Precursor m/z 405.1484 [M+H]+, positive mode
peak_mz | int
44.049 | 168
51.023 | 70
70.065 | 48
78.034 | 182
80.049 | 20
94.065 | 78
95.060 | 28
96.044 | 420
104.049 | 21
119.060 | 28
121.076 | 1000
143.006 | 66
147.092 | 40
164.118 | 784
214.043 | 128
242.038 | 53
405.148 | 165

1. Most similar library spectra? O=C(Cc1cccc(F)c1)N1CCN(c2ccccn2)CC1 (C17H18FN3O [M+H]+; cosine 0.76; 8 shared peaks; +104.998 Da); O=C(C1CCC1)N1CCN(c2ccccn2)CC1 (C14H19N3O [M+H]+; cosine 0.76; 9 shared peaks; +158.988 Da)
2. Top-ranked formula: C20H22ClFN4O2
3. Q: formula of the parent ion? C20H23ClFN4O2+
4. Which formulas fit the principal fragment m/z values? 164.118 C9H14N3+, 121.076 C7H9N2+, 96.044 C5H6NO+, 78.034 C5H4N+, 44.049 C2H6N+
5. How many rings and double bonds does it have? 11
6. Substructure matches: amide; benzene ring; pyridine; piperazine; aryl fluoride; aryl chloride
7. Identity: 2-(2-CHLORO-6-FLUOROPHENYL)-N-{1-OXO-1-[4-(PYRIDIN-2-YL)PIPERAZIN-1-YL]PROPAN-2-YL}ACETAMIDE
8. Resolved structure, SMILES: CC(NC(=O)Cc1c(F)cccc1Cl)C(=O)N1CCN(c2ccccn2)CC1
9. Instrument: Orbitrap ID-X, MSn scans merged into one pseudo-MS2
10. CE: NCE 20/30/40/60 merged
